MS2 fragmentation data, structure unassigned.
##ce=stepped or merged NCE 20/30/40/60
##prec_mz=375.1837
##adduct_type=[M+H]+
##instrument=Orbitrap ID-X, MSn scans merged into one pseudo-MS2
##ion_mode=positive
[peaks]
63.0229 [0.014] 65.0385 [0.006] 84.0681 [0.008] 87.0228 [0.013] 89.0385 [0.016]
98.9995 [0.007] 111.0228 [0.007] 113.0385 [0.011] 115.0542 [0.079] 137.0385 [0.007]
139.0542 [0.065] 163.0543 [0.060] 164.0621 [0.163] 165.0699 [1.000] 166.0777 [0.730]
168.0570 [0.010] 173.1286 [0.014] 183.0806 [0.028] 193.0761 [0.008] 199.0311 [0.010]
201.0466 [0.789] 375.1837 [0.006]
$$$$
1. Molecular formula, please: C21H27ClN2O2
2. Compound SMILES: OCCOCCN1CCN(C(c2ccccc2)c2ccc(Cl)cc2)CC1
3. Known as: hydroxyzine
